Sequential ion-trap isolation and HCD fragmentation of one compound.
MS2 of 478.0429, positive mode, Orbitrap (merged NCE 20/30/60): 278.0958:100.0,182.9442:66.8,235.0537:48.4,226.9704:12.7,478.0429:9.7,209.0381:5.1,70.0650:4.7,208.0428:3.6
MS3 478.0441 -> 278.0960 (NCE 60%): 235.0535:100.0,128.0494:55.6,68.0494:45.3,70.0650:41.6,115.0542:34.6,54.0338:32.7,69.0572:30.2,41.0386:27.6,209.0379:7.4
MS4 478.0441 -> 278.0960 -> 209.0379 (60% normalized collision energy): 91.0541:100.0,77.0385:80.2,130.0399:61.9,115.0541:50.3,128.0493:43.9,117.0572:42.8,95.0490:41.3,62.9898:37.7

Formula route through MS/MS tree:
C20H21BrN3O4S+ -(C7H5BrO2)-> C13H16N3O2S+ -(C4H7N)-> C9H9N2O2S+
ADDUCT: [M+H]+
FORMULA: C20H20BrN3O4S
SMILES: O=C(OCCN1CCN(C2=NS(=O)(=O)c3ccccc32)CC1)c1ccccc1Br
